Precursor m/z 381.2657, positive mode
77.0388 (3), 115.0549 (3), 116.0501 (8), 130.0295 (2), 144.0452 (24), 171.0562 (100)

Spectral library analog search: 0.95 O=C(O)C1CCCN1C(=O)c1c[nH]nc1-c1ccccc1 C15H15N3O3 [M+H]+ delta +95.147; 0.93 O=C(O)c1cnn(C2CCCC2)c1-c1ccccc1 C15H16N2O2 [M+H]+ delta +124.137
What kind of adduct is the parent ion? [M+H]+
Give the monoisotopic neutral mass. 380.2576
Top-ranked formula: C23H32N4O
Name: 1-(1-cyclopentyl-5-phenyl-1H-pyrazole-4-carbonyl)-N,N-diethylpyrrolidin-3-amine
SMILES: CCN(CC)C1CCN(C(=O)c2cnn(C3CCCC3)c2-c2ccccc2)C1
Which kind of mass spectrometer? Bruker timsTOF Pro 2
Collision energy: 60 eV
Collision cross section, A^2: 195.6
